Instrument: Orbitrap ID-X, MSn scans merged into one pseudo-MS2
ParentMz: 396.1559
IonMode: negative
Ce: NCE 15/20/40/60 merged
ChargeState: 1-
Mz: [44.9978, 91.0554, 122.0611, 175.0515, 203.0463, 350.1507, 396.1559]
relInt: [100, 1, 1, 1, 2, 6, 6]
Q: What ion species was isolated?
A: [M+HCOO]-
Q: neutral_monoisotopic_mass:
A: 351.1583
Q: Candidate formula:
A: C20H21N3O3
Q: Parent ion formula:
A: C21H22N3O5-
Q: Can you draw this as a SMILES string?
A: Cn1c(=O)oc2ccc(CNC(=O)NCC3CC3c3ccccc3)cc21
